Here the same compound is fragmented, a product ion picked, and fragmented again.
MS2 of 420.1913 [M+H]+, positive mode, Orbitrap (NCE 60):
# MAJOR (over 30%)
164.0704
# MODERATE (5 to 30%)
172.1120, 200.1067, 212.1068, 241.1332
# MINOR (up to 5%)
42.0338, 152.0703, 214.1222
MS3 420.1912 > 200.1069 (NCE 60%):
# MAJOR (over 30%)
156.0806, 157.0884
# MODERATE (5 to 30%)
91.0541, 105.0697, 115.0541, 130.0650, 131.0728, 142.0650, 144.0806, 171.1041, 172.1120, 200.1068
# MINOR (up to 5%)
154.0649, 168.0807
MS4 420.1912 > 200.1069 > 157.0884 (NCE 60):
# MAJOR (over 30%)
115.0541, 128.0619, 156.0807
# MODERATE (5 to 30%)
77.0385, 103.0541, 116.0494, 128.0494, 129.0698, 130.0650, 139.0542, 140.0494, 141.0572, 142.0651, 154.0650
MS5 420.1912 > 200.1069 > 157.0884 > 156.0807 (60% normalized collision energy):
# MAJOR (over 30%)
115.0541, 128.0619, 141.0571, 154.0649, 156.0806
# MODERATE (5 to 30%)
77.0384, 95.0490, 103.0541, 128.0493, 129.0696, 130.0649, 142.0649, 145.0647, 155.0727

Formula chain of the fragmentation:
C24H26N3O4+ -(C11H12N2O3)-> C13H14NO+ -(C2H3O)-> C11H11N+ -(H)-> C11H10N+
{"formula": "C24H25N3O4", "smiles": "c12cc(NC(=O)CN3CCc4[nH]c5c(C)cc(C)cc5c(=O)c4C3)ccc1OCCO2"}
